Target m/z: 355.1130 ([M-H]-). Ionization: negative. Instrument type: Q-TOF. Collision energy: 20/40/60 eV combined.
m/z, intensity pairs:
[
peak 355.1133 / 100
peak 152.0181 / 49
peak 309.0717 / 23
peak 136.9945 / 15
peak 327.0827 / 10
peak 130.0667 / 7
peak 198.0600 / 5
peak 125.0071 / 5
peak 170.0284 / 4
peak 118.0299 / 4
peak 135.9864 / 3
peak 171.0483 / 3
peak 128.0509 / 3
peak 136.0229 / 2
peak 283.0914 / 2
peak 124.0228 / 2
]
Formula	C19H20N2O3S
Smiles	CCOC(=O)c1cc(CC)sc1NC(=O)Cc1c[nH]c2ccccc12
